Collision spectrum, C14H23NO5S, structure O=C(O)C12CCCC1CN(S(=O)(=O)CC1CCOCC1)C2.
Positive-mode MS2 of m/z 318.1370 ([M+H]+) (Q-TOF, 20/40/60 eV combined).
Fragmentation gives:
     Ion m/z       height
=========================
    272.1322           47
    163.0423          100
    109.0888           19
     99.0805           49
     93.0706           37
     81.0701           18
     80.0492           11
     77.0392           15
